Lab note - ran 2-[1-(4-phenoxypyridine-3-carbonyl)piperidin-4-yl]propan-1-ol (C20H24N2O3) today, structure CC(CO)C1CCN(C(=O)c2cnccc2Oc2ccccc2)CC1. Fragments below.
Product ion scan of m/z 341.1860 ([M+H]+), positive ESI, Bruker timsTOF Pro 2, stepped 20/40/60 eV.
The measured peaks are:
m/z|rel_int
115.0546|4
127.0545|4
131.0494|4
142.1231|9
144.0809|2
154.0656|3
156.0810|4
157.0676|4
158.0612|3
170.0604|4
171.0445|4
172.0759|5
182.0604|4
198.0553|27
200.0710|24
341.1870|100
